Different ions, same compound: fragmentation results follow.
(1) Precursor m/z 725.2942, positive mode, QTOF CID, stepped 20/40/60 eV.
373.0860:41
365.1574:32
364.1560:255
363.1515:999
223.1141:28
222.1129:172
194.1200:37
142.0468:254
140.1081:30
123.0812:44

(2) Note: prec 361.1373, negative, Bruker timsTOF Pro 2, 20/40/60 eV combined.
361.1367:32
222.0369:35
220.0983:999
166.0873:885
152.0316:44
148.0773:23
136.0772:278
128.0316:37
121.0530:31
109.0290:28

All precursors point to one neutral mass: 362.1435 from 725.2942 as [2M+H]+; 362.1446 from 361.1373 as [M-H]-.
Question: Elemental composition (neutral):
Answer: C19H20F2N2O3
Question: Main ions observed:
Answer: from the [M-H]- precursor, 220.0983 C12H14NO3-; 166.0873 C9H12NO2-; 152.0316 C8H4F2N-; 136.0772 C8H10NO-; 128.0316 C6H4F2N-
Question: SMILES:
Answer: C#CC(NC(=O)C1CC(=O)N(c2ccc(F)c(F)c2)C1)C1CCOCC1
